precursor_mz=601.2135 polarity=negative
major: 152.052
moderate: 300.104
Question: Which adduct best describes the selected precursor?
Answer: [2M-H]-
Question: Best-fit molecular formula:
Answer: C17H16FNO3
Question: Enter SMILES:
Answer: O=C(Cc1ccc(F)cc1)NCC(C(=O)O)c1ccccc1
Question: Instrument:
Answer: Bruker timsTOF Pro 2
Question: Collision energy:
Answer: 40 eV
Question: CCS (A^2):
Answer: 240.7
